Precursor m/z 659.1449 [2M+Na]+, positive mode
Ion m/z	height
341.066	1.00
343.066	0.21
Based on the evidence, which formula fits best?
C16H15ClN2O3
Fragmentation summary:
341.066 C16H15ClN2NaO3+
Instrument:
Bruker timsTOF Pro 2
Collision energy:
stepped 20/40 eV
CCS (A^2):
233.6
